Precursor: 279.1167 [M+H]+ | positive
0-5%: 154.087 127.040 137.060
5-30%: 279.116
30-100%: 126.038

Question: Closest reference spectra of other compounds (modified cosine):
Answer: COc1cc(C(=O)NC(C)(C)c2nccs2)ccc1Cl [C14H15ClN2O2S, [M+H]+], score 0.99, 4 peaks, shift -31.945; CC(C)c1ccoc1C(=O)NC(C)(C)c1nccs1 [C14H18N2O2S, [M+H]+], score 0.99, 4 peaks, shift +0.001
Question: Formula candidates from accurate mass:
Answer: C14H18N2O2S (+1.9 ppm), C12H20FO4P (+4.0 ppm), C9H19ClN6S (+5.0 ppm), C8H18ClF3N4O (-9.7 ppm); 28 CHNOPSFCl formulas within 10 ppm
Question: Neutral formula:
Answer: C14H18N2O2S
Question: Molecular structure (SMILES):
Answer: Cc1csc(C(C)NC(=O)c2occc2C(C)C)n1
Question: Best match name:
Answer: N-[1-(4-methyl-1,3-thiazol-2-yl)ethyl]-3-(propan-2-yl)furan-2-carboxamide
Question: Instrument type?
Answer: Bruker timsTOF Pro 2
Question: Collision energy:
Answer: 20 eV
